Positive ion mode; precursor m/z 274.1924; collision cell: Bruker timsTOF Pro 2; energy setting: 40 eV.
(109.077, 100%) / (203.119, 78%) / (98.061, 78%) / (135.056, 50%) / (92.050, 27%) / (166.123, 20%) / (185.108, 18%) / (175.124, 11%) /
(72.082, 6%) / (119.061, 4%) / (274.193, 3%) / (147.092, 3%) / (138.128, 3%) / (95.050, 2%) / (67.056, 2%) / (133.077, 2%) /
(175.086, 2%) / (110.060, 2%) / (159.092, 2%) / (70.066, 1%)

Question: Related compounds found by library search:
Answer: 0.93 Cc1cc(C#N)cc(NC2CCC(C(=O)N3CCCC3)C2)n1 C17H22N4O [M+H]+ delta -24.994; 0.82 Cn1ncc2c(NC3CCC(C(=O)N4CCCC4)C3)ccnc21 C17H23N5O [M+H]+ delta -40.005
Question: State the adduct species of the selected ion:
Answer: [M+H]+
Question: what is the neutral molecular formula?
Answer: C16H23N3O
Question: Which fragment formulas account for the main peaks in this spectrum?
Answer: 203.119 C12H15N2O+; 185.108 C12H13N2+; 175.124 C11H15N2+; 166.123 C10H16NO+; 109.077 C6H9N2+; 98.061 C5H8NO+; 92.050 C6H6N+; 72.082 C4H10N+
Question: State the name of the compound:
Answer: 6-methyl-N-[(1S,3R)-3-(pyrrolidine-1-carbonyl)cyclopentyl]pyridin-2-amine
Question: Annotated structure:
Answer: C1CC(C(=O)N2CCCC2)CC1Nc1cccc(C)n1
